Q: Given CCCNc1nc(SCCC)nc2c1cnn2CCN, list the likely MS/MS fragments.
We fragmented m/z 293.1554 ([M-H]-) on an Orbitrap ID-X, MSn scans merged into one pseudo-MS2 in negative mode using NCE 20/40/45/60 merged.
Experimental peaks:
<peak_list>
  <peak mz="57.975" intensity="46"/>
  <peak mz="65.014" intensity="8"/>
  <peak mz="90.010" intensity="2"/>
  <peak mz="92.025" intensity="6"/>
  <peak mz="107.036" intensity="8"/>
  <peak mz="119.036" intensity="9"/>
  <peak mz="132.032" intensity="6"/>
  <peak mz="133.039" intensity="8"/>
  <peak mz="133.052" intensity="2"/>
  <peak mz="134.047" intensity="9"/>
  <peak mz="146.047" intensity="21"/>
  <peak mz="160.063" intensity="4" annotation="C7H6N5-"/>
  <peak mz="177.089" intensity="100" annotation="C7H9N6-"/>
  <peak mz="235.077" intensity="2" annotation="C9H11N6S-"/>
  <peak mz="251.108" intensity="27" annotation="C10H15N6S-"/>
  <peak mz="293.155" intensity="81" annotation="C13H21N6S-"/>
</peak_list>
